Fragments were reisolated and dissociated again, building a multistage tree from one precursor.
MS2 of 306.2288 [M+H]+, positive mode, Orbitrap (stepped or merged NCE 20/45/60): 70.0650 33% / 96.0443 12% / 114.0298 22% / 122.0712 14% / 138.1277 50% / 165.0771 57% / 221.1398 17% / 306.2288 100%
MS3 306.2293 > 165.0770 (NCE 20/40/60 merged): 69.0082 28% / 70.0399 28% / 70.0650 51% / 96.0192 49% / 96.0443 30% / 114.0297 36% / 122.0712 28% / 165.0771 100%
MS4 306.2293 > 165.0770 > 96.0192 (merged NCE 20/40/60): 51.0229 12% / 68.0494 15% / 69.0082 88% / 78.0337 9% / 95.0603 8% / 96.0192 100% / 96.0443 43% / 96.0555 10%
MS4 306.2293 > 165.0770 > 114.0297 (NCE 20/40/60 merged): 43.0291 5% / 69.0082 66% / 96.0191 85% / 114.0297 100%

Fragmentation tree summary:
C16H28N5O+ -(C9H19N)-> C7H9N4O+ -(C4H7N)-> C3H2N3O+
Formula	C16H27N5O
Smiles	CC(C)(C)n1cnc(C(=O)NC2CC(N3CCCCC3)C2)n1
